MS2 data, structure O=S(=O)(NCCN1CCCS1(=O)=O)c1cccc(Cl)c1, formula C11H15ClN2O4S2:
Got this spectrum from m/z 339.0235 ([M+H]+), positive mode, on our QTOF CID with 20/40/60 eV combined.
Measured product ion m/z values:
data = [(74.016, 3), (75.024, 7), (84.082, 8), (111.000, 100), (129.011, 2), (134.027, 34), (139.006, 8), (148.043, 63), (174.962, 21), (218.004, 49), (339.024, 42)]
Ion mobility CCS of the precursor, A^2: 172.3
